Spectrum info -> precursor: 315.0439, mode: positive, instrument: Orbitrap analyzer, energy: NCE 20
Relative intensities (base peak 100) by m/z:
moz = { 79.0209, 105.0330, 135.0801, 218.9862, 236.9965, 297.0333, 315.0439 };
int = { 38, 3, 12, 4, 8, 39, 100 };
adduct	[M+H]+
formula	C15H10N2O4S
smiles	c1(=O)[nH]c2sc(C(=O)c3ccccc3)c(N)c2cc1C(=O)O
